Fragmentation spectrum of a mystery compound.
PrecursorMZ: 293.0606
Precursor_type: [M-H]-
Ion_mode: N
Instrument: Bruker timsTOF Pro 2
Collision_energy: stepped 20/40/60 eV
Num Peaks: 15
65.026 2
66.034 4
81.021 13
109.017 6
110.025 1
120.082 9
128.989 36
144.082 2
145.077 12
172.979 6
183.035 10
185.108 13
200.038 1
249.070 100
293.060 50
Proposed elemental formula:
C13H14N2O4S
What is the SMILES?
Cc1cccc(NS(=O)(=O)c2c[nH]c(C(=O)O)c2)c1C
